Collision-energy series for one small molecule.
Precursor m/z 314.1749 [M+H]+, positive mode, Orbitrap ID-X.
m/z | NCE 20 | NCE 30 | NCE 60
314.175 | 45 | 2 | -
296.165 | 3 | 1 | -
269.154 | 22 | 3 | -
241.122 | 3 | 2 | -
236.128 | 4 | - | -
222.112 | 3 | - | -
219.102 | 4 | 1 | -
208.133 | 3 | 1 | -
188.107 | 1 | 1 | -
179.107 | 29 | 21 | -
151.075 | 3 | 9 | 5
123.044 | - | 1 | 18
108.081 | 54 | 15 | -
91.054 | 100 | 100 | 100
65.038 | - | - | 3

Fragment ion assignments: 179.107 C11H15O2+; 108.081 C7H10N+; 91.054 C7H7+. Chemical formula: C19H23NO3. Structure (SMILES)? CCOc1ccc(CC(=O)NCc2ccccc2)cc1OCC.
